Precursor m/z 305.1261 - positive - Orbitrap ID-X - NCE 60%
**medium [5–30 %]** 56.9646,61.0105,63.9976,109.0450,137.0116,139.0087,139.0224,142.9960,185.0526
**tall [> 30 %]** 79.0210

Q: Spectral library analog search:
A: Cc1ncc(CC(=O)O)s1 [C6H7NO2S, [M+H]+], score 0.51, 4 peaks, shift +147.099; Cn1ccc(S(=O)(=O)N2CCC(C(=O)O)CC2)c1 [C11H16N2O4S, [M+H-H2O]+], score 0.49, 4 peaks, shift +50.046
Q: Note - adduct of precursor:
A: [M+Na]+
Q: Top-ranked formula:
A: C17H18N2O2
Q: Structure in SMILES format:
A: CC(=O)Nc1ccc(Cc2ccc(NC(C)=O)cc2)cc1
Q: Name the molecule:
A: 4',4''-Methylenebis(acetanilide)
